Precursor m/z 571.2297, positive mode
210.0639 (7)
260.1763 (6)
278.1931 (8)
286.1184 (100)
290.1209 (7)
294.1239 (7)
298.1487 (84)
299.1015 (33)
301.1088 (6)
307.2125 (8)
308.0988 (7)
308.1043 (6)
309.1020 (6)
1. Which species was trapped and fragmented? [2M+H]+
2. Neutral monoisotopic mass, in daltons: 285.1113
3. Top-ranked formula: C15H15N3O3
4. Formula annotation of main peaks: 286.1184 C15H16N3O3+
5. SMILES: O=C(O)Cc1cccc(NC(=O)c2cnn(C3CC3)c2)c1
6. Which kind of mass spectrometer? Bruker timsTOF Pro 2
7. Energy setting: 20 eV
8. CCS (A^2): 231.3
